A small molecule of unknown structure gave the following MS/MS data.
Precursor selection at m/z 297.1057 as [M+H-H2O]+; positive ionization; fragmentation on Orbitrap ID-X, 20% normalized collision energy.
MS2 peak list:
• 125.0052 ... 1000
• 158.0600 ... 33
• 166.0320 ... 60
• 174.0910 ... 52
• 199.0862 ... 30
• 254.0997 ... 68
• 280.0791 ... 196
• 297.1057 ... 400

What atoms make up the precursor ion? C17H17N2OS+. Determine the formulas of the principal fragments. 280.0791 C17H14NOS+; 166.0320 C8H8NOS+; 125.0052 C6H5OS+. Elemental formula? C17H18N2O2S. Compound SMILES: Cc1csc(C(=O)NCC(O)c2cn(C)c3ccccc23)c1.
